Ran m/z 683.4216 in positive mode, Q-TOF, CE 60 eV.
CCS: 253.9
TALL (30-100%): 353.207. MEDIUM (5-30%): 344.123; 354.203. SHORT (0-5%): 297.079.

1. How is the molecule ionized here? [2M+Na]+
2. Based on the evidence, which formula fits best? C17H26N6O
